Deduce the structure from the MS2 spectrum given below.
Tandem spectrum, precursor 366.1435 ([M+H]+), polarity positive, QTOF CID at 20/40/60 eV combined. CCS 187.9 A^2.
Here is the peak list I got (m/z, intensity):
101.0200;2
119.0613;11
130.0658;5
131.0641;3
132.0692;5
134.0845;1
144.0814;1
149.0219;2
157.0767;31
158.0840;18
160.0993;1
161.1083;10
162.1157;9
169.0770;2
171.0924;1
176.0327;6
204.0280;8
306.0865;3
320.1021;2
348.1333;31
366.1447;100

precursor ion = C18H19F3N3O2+
neutral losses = H2O (water) to 348.1333
formula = C18H18F3N3O2
groups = amide, aniline nitrogen, benzene ring, pyridine, pyrrolidine, trifluoromethyl
smiles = O=C(Nc1ccccc1N1CCCC1)c1ccnc(OCC(F)(F)F)c1
